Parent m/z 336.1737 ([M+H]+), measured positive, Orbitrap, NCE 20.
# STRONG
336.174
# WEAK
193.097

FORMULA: C17H25N3O2S
SMILES: Cn1cccc(C(=O)N2CCCN(C3CCSCC3)CC2)c1=O
